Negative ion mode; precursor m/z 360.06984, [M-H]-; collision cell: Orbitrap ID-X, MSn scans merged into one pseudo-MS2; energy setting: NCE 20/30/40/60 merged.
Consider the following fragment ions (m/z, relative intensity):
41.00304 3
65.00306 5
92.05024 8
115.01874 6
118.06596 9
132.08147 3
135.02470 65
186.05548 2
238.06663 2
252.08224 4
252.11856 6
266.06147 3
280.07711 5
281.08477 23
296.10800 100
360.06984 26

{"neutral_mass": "361.0784", "precursor_ion": "C18H15FNO4S-", "fragments": "135.02470 C8H4FO-; 115.01874 C8H3O-; 65.00306 C4HO-", "formula": "C18H16FNO4S", "rdbe": "11", "class": "Stilbenes", "groups": "ketone, sulfonamide, benzene ring, aryl fluoride", "smiles": "CC1(C)OC(c2ccc(S(N)(=O)=O)cc2)=C(c2cccc(F)c2)C1=O", "name": "Polmacoxib"}
